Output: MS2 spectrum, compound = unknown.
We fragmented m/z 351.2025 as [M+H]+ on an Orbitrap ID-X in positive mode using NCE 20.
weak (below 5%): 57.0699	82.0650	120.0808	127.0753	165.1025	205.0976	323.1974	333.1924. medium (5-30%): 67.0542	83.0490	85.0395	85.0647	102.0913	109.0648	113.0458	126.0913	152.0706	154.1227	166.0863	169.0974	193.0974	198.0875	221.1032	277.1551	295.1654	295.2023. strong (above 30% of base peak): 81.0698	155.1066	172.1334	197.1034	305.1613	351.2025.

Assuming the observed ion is [M+H]+, M is 351.2025 - 1.0073 = 350.1952 Da.
The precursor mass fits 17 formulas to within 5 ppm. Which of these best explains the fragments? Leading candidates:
C17H26N4O4 -0.5 ppm, 100%
C12H27ClN8O2 +1.9 ppm, 74%
C11H27N8O3P +2.4 ppm, 95%
C10H26N10O2S -2.5 ppm, 97%
C10H23FN10O3 +3.9 ppm, 94%
Tie-break: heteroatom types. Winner C17H26N4O4 (-0.5 ppm, RDBE 7); runner-up C10H26N10O2S needs more element kinds.
So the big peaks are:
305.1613 C15H21N4O3+, loss of ethanol (C2H6O)
197.1034 C8H13N4O2+, loss of C9H14O2
172.1334 C9H18NO2+, loss of C8H9N3O2
166.0863 C9H12NO2+, loss of C8H15N3O2
155.1066 C9H15O2+, loss of C8H12N4O2
152.0706 C8H10NO2+, loss of C9H17N3O2
126.0913 C7H12NO+, loss of C10H15N3O3
85.0647 C5H9O+, loss of C12H18N4O3
81.0698 C6H9+, loss of C11H18N4O4
Fragments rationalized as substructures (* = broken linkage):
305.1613 *C(=O)C1CCC(NC(=O)c2cn(C3CCOCC3)nn2)CC1
197.1034 *NC(=O)c1cn(C2CCOCC2)nn1
172.1334 *NC1CCC(C(=O)OCC)CC1
155.1066 *C1CCC(C(=O)OCC)CC1
The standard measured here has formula C17H26N4O4 and structure CCOC(=O)C1CCC(NC(=O)c2cn(C3CCOCC3)nn2)CC1.
